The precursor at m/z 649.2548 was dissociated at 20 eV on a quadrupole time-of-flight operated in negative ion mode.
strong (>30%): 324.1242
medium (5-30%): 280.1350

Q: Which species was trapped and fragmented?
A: [2M-H]-
Q: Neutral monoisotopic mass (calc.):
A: 325.1314
Q: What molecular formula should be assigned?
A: C19H19NO4
Q: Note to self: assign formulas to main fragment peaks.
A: 324.1242 C19H18NO4-; 280.1350 C18H18NO2-
Q: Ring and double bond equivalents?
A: 11
Q: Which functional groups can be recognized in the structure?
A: carboxylic acid, amide, methoxy, benzene ring
Q: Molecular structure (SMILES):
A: COc1cc(NC(=O)C2CC2c2cccc(C)c2)ccc1C(=O)O
